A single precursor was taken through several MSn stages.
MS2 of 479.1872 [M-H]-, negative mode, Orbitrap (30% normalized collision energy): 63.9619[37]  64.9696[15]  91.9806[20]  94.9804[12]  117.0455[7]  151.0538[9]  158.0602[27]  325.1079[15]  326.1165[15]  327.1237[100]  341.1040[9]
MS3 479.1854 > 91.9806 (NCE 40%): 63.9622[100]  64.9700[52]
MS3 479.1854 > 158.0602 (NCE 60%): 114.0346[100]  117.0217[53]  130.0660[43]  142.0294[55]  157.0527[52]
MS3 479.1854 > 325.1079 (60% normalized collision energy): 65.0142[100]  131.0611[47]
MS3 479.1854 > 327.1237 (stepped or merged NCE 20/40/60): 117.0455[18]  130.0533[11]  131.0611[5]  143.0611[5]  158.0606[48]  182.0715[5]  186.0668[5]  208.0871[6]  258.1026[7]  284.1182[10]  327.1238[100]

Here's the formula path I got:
C24H27N6O3S- -(C23H25N5O)-> CH2NO2S-
Q: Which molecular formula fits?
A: C24H28N6O3S
Q: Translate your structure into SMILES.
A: Cc1cc2cc(Oc3ccnc(Nc4cccc(CS(=O)(=O)NCCN(C)C)c4)n3)ccc2[nH]1
Q: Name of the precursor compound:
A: Sulfatinib
